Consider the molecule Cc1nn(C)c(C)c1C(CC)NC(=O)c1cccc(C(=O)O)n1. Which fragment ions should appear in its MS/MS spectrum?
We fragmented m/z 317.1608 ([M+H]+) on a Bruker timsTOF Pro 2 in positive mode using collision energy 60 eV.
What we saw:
Abundant (> 30 %) at m/z 78.0339 [C5H4N+]	94.0651 [C6H8N+]	95.0727	109.0762 [C6H9N2+]	111.0917 [C6H11N2+]	123.0917 [C7H11N2+]	135.0919 [C8H11N2+]	136.0992 [C8H12N2+]	151.1233 [C9H15N2+].
Less abundant (5–30 %) at m/z 77.0384	80.0494 [C5H6N+]	82.0652	94.0288 [C5H4NO+]	108.0807 [C7H10N+]	121.0760 [C7H9N2+]	122.0234 [C6H4NO2+].
CCS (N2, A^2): 179.0
